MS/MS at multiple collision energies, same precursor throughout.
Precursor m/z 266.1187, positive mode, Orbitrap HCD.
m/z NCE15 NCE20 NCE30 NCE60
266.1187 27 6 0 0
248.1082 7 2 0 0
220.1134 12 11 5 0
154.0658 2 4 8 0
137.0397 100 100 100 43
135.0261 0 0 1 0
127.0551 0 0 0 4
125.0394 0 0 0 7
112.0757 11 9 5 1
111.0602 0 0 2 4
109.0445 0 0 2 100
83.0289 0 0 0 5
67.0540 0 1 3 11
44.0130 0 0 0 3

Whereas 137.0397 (C8H6FO+) is the most intense fragment under gentle conditions, 109.0445 (C7H6F+) prevails under harsh ones.
ADDUCT	[M+H]+
FORMULA	C14H16FNO3
SMILES	Cc1ccc(F)cc1C(=O)NC1CCC(C(=O)O)C1
